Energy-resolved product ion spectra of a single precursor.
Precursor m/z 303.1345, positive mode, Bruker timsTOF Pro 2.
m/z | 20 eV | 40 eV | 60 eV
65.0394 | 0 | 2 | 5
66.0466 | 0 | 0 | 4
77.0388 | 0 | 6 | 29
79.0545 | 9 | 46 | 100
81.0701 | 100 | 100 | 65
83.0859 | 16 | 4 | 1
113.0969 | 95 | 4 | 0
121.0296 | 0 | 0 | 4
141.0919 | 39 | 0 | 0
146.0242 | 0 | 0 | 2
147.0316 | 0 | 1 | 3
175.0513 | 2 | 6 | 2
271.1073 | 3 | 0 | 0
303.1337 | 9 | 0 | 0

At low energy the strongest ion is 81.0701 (C6H9+), but at high energy 79.0545 (C6H7+) outgrows it.
What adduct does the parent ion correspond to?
[M+H]+
Give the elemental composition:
C16H18N2O4
Enter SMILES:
COCCC1(c2nc(-c3ccc4c(c3)OCO4)no2)CCC1
